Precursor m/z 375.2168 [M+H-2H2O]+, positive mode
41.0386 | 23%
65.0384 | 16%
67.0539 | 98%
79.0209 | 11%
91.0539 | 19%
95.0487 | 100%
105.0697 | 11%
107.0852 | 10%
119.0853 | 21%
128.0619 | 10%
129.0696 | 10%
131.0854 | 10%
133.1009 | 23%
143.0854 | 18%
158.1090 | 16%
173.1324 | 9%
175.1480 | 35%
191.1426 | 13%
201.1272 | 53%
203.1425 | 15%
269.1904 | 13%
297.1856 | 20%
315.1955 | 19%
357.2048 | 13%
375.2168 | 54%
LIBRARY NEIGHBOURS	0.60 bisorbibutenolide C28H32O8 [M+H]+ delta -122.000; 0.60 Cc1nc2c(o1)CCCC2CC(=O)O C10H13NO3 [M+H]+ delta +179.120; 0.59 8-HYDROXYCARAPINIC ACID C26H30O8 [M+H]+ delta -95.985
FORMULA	C22H34O7
PRECURSOR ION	C22H31O5+
FRAGMENTS	201.1272 C14H17O+, 95.0487 C6H7O+, 67.0539 C5H7+
CLASS	Lipids and lipid-like molecules / Prenol lipids
SMILES	C=CC1(C)CC(=O)C2(O)C(C)(O1)C(O)C(OC(C)=O)C1C(C)(C)CCC(O)C12C
NAME	Isoforskolin
REPORTED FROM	Excoecaria cochinchinensis
INSTRUMENT	Orbitrap ID-X, MSn scans merged into one pseudo-MS2
COLLISION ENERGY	NCE 20/30/40/60 merged
